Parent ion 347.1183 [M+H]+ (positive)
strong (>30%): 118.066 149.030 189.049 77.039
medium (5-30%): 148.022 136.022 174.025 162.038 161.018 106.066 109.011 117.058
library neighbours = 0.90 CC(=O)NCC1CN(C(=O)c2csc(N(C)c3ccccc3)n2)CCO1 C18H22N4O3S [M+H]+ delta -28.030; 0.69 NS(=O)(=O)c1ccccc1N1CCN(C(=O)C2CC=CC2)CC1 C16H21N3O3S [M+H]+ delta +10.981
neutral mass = 346.1100
candidate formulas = C15H23ClN2O3S (-2.2 ppm), C16H18N4O3S (+3.1 ppm), C14H20F5O2P (-3.1 ppm), C15H20ClFN2O4 (+4.2 ppm), C18H19ClN2O3 (+7.5 ppm); 89 CHNOPSFCl formulas within 10 ppm
formula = C16H18N4O3S
groups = amide; aniline nitrogen; benzene ring; morpholine; thiazole
smiles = CN(c1ccccc1)c1nc(C(=O)N2CCOC(C(N)=O)C2)cs1
name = 4-{2-[methyl(phenyl)amino]-1,3-thiazole-4-carbonyl}morpholine-2-carboxamide
instrument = Bruker timsTOF Pro 2
collision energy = 60 eV
ccs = 176.8
